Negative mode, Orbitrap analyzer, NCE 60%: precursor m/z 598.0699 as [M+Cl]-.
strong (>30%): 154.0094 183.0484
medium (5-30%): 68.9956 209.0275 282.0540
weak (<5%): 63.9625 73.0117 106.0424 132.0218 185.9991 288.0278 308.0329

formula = C25H20F7NO4S
rdbe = 13
smiles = CCS(=O)(=O)c1ccc(CC(=O)Nc2ccc(-c3ccc(C(O)(C(F)(F)F)C(F)(F)F)cc3F)cc2)cc1
